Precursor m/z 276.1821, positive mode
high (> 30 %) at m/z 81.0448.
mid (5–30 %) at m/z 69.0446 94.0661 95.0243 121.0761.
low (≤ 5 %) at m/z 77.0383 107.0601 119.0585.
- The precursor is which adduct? [M+H]+
- Mass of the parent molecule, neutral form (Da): 275.1746
- Formulas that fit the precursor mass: C14H21N5O (+0.8 ppm), C9H21F4N5 (+5.5 ppm), C13H25NO5 (+5.6 ppm), C13H26ClN3O (-5.9 ppm); 7 CHNOPSFCl formulas within 10 ppm
- State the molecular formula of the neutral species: C14H21N5O
- What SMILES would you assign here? [nH]1ccnc1CNCC1CCOC1c1ccnn1CC
- Instrument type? Bruker timsTOF Pro 2
- Collision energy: 60 eV
- Collision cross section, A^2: 162.1
